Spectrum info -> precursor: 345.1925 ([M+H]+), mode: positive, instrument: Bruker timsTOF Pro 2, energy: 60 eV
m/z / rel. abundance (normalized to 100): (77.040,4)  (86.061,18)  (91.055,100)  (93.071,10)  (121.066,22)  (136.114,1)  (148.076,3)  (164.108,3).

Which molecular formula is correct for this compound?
C18H24N4O3
Structure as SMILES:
Cc1noc(C2CCN(Cc3ccccc3OCC(=O)N(C)C)C2)n1
Identify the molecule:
N,N-dimethyl-2-(2-{[3-(3-methyl-1,2,4-oxadiazol-5-yl)pyrrolidin-1-yl]methyl}phenoxy)acetamide
